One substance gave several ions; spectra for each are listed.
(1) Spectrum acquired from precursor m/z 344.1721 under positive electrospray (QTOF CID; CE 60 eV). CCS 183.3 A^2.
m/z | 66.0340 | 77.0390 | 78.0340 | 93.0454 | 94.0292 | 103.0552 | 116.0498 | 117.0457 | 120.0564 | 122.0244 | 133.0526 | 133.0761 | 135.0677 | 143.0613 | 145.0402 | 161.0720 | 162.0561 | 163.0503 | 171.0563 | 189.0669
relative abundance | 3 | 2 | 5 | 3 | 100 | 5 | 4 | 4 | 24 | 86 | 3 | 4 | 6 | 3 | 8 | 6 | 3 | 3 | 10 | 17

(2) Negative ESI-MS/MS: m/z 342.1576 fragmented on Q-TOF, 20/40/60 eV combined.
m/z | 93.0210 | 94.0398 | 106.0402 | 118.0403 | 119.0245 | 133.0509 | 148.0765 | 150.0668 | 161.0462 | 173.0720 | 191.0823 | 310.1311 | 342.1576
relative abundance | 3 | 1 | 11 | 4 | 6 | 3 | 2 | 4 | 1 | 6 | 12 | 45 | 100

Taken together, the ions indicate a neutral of 343.1648 from 344.1721 as [M+H]+, 343.1649 from 342.1576 as [M-H]-.
Formula	C17H21N5O3
Fragments	from the [M-H]- precursor, 310.1311 C16H16N5O2-; 191.0823 C10H11N2O2-; 173.0720 C10H9N2O-; 119.0245 C6H3N2O-; 106.0402 C5H4N3-
Smiles	COC1CC(c2ncn[nH]2)N(C(=O)c2ccnc(OC3CCC3)c2)C1
Name	2-cyclobutoxy-4-[(2S,4R)-4-methoxy-2-(1H-1,2,4-triazol-5-yl)pyrrolidine-1-carbonyl]pyridine
